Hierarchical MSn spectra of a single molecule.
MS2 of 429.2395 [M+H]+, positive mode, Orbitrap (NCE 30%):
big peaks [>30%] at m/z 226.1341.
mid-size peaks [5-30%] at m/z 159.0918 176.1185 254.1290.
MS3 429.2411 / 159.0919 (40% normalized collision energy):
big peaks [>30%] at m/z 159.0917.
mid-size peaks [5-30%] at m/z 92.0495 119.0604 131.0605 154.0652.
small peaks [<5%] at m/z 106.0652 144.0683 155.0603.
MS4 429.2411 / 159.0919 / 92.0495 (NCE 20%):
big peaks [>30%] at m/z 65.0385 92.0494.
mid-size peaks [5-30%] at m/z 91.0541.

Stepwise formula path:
C25H29N6O+, minus C15H18N4O gives C10H11N2+, minus C4H5N gives C6H6N+
Question: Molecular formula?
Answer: C25H28N6O
Question: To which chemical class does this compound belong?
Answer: Organic acids and derivatives > Carboxylic acids and derivatives > Amino acids, peptides, and analogues
Question: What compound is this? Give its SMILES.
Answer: Cc1cc(C)nc(NC(Cc2ccccc2)C(=O)NCCc2nc3ccccc3n2C)n1
